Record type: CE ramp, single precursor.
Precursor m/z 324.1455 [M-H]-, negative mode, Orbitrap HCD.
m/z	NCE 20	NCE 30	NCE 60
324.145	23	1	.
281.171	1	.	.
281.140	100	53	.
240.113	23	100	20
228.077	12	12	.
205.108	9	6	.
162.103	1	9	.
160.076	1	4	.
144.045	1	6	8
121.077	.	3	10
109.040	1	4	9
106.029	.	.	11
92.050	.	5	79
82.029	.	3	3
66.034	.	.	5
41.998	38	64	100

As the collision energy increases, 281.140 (C16H17N4O-) gives way to 41.998 (CNO-) as the dominant ion.
Question: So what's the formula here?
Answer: C17H19N5O2
Question: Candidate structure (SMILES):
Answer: CC1=C(C(=O)Nc2ccccc2)C(c2cn(C)nc2C)NC(=O)N1
